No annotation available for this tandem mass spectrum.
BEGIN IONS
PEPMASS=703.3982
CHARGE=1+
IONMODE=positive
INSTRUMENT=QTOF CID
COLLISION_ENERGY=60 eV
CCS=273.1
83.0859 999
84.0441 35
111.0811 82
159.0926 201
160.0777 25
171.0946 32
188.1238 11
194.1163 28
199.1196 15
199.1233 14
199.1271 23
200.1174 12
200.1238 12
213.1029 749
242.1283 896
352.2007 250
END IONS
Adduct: [2M+H]+
Formula: C21H25N3O2
Smiles: O=C(C1CCCCC1)N1CC(c2nc(-c3ccc4c(c3)CCC4)no2)C1
Name: 5-(1-cyclohexanecarbonylazetidin-3-yl)-3-(2,3-dihydro-1H-inden-5-yl)-1,2,4-oxadiazole
